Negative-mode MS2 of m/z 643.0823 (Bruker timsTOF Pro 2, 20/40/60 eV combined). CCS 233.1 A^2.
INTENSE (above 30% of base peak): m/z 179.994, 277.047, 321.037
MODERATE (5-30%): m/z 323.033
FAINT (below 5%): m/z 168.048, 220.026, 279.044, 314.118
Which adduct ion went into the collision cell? [2M-H]-. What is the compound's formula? C14H14N2O3S2. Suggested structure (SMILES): Cc1nc(-c2cccs2)sc1C(=O)N1CCCC1C(=O)O.
